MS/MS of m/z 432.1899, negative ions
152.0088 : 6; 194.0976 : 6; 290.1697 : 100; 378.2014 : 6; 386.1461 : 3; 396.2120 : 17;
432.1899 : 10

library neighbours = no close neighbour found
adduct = [M+Cl]-
formula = C23H31N3OS
smiles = CN(C)C1CCCCC1NC(=S)NC(c1ccccc1)C(O)c1ccccc1
instrument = Orbitrap ID-X
collision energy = stepped or merged NCE 20/30/60
